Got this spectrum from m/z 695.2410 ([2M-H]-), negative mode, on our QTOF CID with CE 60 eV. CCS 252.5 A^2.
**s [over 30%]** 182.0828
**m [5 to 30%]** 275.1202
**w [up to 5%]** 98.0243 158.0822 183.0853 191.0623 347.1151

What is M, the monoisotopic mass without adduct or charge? 348.1234
Deduce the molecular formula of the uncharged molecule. C16H17FN4O4
Molecular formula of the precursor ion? C32H33F2N8O8-
Double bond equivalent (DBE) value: 10
SMILES: O=C(O)CN(C(=O)c1cn(-c2ccc(F)cc2)nn1)C1CCOCC1
State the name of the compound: 2-{1-[1-(4-fluorophenyl)-1H-1,2,3-triazol-4-yl]-N-(oxan-4-yl)formamido}acetic acid
